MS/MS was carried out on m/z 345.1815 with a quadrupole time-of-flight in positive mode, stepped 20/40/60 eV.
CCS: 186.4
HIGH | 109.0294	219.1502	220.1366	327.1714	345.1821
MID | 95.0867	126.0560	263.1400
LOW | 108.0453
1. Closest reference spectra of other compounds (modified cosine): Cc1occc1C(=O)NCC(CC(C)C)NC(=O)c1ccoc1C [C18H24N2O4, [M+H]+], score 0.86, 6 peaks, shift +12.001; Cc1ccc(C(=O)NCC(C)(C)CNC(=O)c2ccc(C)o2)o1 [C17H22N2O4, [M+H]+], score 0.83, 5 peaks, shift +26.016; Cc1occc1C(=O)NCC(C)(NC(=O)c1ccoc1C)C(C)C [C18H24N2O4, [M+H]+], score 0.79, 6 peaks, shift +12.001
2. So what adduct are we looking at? [M+H]+
3. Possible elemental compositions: C19H30ClFS (+0.4 ppm), C19H24N2O4 (+1.8 ppm), C14H30FO6P (-6.3 ppm), C10H23F3N8S (+6.9 ppm); 52 CHNOPSFCl formulas within 10 ppm
4. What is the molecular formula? C19H24N2O4
5. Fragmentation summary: 327.1714 C19H23N2O3+, 263.1400 C14H19N2O3+, 220.1366 C13H18NO2+, 219.1502 C13H19N2O+, 126.0560 C6H8NO2+, 109.0294 C6H5O2+, 95.0867 C7H11+
6. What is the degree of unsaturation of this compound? 9
7. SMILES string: Cc1coc(C(=O)NC2CCCCCC2NC(=O)c2cc(C)co2)c1
